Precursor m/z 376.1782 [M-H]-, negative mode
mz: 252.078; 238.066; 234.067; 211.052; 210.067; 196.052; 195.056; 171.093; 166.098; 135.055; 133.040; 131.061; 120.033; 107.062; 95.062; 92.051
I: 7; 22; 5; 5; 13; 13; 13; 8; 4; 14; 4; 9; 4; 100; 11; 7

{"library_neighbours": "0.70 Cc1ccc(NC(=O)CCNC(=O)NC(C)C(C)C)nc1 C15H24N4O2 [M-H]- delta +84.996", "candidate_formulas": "C21H23N5O2 (+0.8 ppm), C11H30ClFN7O2P (-4.3 ppm), C15H27F4NO5 (+7.8 ppm), C13H30F2N3O5P (-9.6 ppm); 59 CHNOPSFCl formulas within 10 ppm", "formula": "C21H23N5O2", "fragments": "195.056 C12H7N2O-; 135.055 C7H7N2O-; 107.062 C6H7N2-", "smiles": "C(=O)(c1c(C)nn(-c2ccccc2)c1C)N(C)CC(=O)Nc1cc(C)ccn1", "instrument": "Bruker timsTOF Pro 2", "collision_energy": "60 eV", "ccs": "195.3"}
